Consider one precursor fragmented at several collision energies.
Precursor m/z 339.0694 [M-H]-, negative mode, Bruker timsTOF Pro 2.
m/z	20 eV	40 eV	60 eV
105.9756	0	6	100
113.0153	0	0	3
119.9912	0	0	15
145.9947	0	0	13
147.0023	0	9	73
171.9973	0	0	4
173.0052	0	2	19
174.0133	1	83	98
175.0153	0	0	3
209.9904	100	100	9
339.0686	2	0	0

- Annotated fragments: 209.9904 C8H5ClN3S-; 174.0133 C8H4N3S-
- Which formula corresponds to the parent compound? C14H17ClN4O2S
- Inferred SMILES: CC(NC(=O)Nc1cnc(-c2ccc(Cl)s2)nc1)C(C)(C)O
